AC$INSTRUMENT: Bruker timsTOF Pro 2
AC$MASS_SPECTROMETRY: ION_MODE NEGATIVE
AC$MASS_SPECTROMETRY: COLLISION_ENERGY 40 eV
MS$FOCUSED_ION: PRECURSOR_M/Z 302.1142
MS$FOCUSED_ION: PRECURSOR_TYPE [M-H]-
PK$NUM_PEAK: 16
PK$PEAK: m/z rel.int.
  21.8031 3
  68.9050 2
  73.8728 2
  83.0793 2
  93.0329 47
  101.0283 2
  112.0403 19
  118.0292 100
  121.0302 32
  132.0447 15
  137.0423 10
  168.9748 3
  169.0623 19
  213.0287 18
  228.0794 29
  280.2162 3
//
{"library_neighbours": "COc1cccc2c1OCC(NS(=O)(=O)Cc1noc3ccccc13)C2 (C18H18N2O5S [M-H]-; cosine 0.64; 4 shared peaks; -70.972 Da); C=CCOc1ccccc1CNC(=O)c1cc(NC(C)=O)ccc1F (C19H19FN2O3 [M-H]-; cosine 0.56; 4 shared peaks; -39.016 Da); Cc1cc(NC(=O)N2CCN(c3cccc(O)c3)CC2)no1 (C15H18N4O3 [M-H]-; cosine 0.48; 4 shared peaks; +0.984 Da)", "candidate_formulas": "C10H18ClN7O2 (+1.4 ppm), C15H17N3O4 (-1.4 ppm), C9H19F2N3O6 (-9.0 ppm), C11H21N5OS2 (+9.0 ppm); 35 CHNOPSFCl formulas within 10 ppm", "formula": "C15H17N3O4", "smiles": "c1(CC(=O)N2CCOC(C)C2C(N)=O)noc2ccccc12"}
